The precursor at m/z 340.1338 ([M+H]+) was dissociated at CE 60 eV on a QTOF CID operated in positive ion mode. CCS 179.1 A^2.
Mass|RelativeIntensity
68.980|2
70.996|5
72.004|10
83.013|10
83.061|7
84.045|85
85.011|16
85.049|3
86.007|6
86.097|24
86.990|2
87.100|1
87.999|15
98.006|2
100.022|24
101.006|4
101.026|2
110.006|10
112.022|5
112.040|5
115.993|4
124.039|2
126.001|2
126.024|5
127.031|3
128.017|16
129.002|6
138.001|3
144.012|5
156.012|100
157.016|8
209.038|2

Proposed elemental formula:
C15H21N3O4S
Exercise: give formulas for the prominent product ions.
156.012 C6H6NO2S+, 100.022 C4H6NS+, 84.045 C4H6NO+
Top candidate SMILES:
Cc1nc(CNC(=O)C2CC(=O)N(CC(C)C)C2)sc1C(=O)O
Q: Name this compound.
4-methyl-2-({[1-(2-methylpropyl)-5-oxopyrrolidin-3-yl]formamido}methyl)-1,3-thiazole-5-carboxylic acid
